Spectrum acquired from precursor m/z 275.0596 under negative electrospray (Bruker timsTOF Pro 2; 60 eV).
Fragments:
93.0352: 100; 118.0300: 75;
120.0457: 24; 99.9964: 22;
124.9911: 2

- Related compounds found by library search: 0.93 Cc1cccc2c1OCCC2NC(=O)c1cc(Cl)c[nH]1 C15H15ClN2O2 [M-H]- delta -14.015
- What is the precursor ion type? [M-H]-
- Assigned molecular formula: C14H13ClN2O2
- For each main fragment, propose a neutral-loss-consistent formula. 120.0457 C7H6NO-, 118.0300 C7H4NO-, 93.0352 C6H5O-
- Compute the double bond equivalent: 9
- Annotated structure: O=C(NC1CCOc2ccccc21)c1cc(Cl)c[nH]1
